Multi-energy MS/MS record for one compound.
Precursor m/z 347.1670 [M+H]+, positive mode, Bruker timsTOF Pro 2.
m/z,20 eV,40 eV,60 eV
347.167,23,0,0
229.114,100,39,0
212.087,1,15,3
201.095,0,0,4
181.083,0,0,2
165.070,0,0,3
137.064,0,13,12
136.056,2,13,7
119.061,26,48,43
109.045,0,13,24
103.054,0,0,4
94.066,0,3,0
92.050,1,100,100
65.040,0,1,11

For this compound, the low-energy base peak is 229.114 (C14H14FN2+) and the high-energy base peak is 92.050 (C6H6N+).
Q: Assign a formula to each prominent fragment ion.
229.114 C14H14FN2+; 212.087 C14H11FN+; 137.064 C8H8FN+; 136.056 C8H7FN+; 119.061 C7H7N2+; 109.045 C7H6F+; 92.050 C6H6N+
Molecular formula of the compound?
C21H19FN4
Translate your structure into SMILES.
Fc1ccc(C(Cn2cnc3ccccc32)NCc2ccncc2)cc1
